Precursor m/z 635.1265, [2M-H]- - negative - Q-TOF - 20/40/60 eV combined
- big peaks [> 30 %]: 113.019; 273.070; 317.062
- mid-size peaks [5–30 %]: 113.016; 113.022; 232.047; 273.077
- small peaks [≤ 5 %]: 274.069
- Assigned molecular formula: C15H14N2O4S
- Fragment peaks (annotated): 113.019 C4H5N2S-
- Translate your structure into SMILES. O=C(O)c1csc(CNC(=O)C2CCOc3ccccc32)n1
- Identified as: 2-{[(3,4-dihydro-2H-1-benzopyran-4-yl)formamido]methyl}-1,3-thiazole-4-carboxylic acid
